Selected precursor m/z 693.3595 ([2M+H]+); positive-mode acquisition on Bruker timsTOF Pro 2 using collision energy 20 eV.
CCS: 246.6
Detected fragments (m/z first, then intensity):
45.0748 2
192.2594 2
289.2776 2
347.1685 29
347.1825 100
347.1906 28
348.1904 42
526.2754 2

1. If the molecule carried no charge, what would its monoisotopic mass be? 346.1753
2. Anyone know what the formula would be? C16H22N6O3
3. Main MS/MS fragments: 347.1825 C16H23N6O3+
